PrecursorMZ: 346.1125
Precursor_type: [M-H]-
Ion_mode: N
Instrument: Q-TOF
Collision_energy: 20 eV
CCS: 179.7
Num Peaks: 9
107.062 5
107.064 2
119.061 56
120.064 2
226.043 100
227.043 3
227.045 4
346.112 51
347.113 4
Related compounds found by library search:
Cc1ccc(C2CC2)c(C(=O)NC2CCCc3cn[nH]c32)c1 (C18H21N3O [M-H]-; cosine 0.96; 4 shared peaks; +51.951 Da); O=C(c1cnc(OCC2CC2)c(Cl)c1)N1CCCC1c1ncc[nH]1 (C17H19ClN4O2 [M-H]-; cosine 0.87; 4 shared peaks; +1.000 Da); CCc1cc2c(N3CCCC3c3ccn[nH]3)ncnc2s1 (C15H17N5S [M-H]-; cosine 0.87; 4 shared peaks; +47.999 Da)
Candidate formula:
C19H17N5S
For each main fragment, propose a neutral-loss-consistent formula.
226.043 C12H8N3S-; 119.061 C7H7N2-; 107.062 C6H7N2-
Structure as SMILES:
[nH]1ccnc1C1CCCN1c1ncnc2scc(-c3ccccc3)c12
